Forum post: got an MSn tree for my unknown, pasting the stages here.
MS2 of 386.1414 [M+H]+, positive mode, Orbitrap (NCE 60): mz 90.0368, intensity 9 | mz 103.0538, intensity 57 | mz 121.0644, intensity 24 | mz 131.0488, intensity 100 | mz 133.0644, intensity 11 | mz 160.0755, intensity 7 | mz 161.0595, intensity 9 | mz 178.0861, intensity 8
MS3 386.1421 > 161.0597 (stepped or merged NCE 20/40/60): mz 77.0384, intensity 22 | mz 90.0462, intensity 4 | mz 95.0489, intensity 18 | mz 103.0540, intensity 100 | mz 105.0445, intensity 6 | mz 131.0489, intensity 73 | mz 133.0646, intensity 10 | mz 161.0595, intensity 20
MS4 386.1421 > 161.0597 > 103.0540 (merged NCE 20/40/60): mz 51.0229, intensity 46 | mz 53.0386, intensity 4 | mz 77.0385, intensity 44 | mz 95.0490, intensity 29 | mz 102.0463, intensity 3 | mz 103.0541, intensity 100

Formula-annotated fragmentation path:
C21H24NO4S+ -(C11H15NO2S)-> C10H9O2+ -(C2H2O2)-> C8H7+
{"formula": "C21H23NO4S", "smiles": "COc1ccccc1CC(=O)N1CCSC(c2ccc3c(c2)OCO3)CC1"}
